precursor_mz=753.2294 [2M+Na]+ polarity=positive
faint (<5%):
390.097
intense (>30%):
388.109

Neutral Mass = 365.1198
Formula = C20H19N3O2S
Fragments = 388.109 C20H19N3NaO2S+
Instrument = Bruker timsTOF Pro 2
Collision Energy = 40 eV
Ccs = 259.0
